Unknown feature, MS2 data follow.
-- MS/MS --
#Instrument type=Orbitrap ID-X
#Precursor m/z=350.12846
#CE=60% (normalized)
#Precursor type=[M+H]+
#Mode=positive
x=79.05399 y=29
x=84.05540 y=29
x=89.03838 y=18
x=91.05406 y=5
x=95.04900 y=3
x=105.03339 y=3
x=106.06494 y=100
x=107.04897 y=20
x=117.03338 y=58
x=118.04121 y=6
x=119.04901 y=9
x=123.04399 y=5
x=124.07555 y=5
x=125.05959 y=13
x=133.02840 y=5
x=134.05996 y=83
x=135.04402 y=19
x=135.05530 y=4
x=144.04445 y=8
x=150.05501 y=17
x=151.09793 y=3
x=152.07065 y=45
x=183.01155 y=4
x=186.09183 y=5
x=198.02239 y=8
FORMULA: C15H19N5O3S
SMILES: Cc1ccc(S(=O)(=O)N2CCCC2c2nncn2C)cc1C(N)=O
